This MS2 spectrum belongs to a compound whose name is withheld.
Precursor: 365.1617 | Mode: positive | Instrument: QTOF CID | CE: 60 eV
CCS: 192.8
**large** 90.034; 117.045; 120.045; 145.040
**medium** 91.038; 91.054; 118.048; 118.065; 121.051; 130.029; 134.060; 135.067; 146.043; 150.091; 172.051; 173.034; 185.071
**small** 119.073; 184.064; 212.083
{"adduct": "[M+H]+", "formula": "C20H20N4O3", "smiles": "COc1ccccc1N1CCN(C(=O)c2n[nH]c(=O)c3ccccc23)CC1"}
